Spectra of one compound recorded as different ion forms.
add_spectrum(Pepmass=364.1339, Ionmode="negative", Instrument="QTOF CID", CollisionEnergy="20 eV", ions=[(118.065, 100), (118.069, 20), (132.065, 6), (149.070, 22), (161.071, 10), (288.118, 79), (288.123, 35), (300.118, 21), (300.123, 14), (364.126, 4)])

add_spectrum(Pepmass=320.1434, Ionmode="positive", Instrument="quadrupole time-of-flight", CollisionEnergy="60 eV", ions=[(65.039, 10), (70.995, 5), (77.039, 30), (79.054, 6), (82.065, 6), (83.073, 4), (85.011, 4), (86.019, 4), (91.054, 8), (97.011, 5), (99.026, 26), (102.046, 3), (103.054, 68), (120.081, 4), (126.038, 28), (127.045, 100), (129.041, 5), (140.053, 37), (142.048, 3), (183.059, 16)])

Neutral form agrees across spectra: 319.1357 from 364.1339 as [M+HCOO]-; 319.1361 from 320.1434 as [M+H]+.
1. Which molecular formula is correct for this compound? C16H21N3O2S
2. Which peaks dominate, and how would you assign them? from the [M+H]+ precursor, 140.053 C7H10NS+; 127.045 C6H9NS+; 126.038 C6H8NS+; 103.054 C8H7+; 77.039 C6H5+
3. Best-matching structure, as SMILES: Cc1nc(C)c(CCNC(=O)NC(CO)c2ccccc2)s1
